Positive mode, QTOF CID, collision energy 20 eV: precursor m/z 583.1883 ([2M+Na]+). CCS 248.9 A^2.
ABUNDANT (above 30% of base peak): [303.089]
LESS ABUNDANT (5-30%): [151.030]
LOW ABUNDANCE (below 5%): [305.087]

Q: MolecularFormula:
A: C12H16N4O2S
Q: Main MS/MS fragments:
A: 151.030 C5H8N2NaS+
Q: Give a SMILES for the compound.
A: CC(C)c1cc(NC(=O)N(C)Cc2nccs2)no1
